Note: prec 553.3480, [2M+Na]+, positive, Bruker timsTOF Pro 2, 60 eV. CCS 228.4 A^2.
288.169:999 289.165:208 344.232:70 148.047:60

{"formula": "C14H23N3O2"}
